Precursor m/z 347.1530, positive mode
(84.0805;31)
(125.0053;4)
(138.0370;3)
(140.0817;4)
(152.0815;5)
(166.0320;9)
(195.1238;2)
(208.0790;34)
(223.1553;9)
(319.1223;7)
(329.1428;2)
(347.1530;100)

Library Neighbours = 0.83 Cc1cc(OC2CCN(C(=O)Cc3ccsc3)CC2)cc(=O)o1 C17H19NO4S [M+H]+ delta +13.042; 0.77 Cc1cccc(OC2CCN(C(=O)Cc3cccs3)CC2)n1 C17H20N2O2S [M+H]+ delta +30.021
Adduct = [M+H]+
Formula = C17H22N4O2S
Diagnostic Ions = 84.0805 = tetrahydropyridinium (piperidine type)
Smiles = CCOc1nccnc1NC1CCN(C(=O)Cc2cccs2)CC1
Name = 1-{4-[(3-ETHOXYPYRAZIN-2-YL)AMINO]PIPERIDIN-1-YL}-2-(THIOPHEN-2-YL)ETHAN-1-ONE
Instrument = Orbitrap ID-X
Collision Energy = NCE 20
